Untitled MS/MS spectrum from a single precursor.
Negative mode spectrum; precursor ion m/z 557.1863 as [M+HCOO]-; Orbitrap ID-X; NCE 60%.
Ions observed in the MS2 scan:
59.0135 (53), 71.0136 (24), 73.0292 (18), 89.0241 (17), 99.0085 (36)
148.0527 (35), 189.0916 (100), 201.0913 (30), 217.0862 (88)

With [M+HCOO]- as the ion type, we get M = 557.1863 - 44.9982 = 512.1881.
Candidates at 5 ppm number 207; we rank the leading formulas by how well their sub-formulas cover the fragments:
C21H24N10O6 +0.1 ppm, 100%
C30H34Cl2O3 -0.8 ppm, 100%
C24H32O12 -2.5 ppm, 100%
Rather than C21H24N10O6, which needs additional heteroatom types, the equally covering C24H32O12 is selected (-2.5 ppm, RDBE 9).
Annotated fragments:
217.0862 C13H13O3-, loss of C12H20O11
201.0913 C13H13O2-, loss of C12H20O12
189.0916 C12H13O2-, loss of C13H20O12
148.0527 C9H8O2-, loss of C16H25O12
99.0085 C4H3O3-, loss of C21H30O11
71.0136 C3H3O2-, loss of C22H30O12
59.0135 C2H3O2-, loss of C23H30O12; acetate or sugar cross-ring ion
Substructure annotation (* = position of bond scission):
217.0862 *OCC(=C)C1Cc2cc(C(C)=O)ccc2O1
201.0913 *CC(=C)C1Cc2cc(C(C)=O)ccc2O1
189.0916 *C(=C)C1Cc2cc(C(C)=O)ccc2O1
148.0527 *Cc1cc(C(C)=O)ccc1O*
Class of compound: Organooxygen compounds / Carbohydrates and carbohydrate conjugates
Compound: C=C(COC1OC(COC2OCC(O)(CO)C2O)C(O)C(O)C1O)C1Cc2cc(C(C)=O)ccc2O1; Formula: C24H32O12
